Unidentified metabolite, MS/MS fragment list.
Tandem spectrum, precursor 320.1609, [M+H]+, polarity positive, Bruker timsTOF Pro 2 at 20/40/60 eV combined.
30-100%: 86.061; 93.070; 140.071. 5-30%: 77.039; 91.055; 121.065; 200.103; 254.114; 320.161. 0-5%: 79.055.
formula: C16H21N3O4
groups: amide, methoxy, morpholine
smiles: COCc1nc(C2COCCN2C(=O)C2CC3C=CC2C3)no1
